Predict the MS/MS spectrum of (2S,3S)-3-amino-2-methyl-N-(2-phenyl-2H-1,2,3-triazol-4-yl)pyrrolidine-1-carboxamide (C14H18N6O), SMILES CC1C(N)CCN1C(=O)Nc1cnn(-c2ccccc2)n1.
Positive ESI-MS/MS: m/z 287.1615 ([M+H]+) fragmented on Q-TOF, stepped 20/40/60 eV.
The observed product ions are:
101.1078 100 C5H13N2+
84.0813 81 C5H10N+
187.0619 40 C9H7N4O+
127.0871 36 C6H11N2O+
92.0500 12 C6H6N+
77.0392 10 C6H5+
82.0657 7 C5H8N+
104.0498 7
